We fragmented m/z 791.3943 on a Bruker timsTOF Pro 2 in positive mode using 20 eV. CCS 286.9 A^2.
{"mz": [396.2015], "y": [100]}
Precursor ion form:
[2M+H]+
Exact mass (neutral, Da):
395.1933
What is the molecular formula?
C19H24F3N5O
